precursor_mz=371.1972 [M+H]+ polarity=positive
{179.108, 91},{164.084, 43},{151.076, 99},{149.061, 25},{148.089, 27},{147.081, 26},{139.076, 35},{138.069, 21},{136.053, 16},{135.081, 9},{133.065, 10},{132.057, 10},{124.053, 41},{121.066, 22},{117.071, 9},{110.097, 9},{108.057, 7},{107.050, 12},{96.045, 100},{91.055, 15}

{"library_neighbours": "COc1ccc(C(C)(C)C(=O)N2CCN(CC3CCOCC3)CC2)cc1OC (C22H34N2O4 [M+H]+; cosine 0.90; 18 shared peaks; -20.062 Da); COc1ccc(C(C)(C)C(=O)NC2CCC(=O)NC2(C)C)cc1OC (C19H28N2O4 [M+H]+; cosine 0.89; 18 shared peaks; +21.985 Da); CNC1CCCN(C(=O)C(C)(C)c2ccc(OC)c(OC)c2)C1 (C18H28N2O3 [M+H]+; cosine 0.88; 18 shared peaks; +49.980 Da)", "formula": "C21H26N2O4", "precursor_ion": "C21H27N2O4+", "fragments": "179.108 C11H15O2+; 164.084 C10H12O2+; 148.089 C10H12O+; 147.081 C10H11O+; 139.076 C8H11O2+; 124.053 C7H8O2+; 121.066 C8H9O+; 96.045 C5H6NO+", "smiles": "COc1ccc(C(C)(C)C(=O)N2CCC(Oc3cccnc3)C2)cc1OC", "instrument": "Bruker timsTOF Pro 2", "collision_energy": "60 eV", "ccs": "183.2"}
